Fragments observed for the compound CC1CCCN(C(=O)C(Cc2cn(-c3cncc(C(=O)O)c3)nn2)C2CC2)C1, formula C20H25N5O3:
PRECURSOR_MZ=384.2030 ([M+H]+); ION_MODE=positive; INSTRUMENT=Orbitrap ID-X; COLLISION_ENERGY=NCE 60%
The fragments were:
large [> 30 %]: 55.054	81.070	91.054	140.034	149.034	151.050 | medium [5–30 %]: 79.054	94.029	122.024	201.066	213.066	214.074
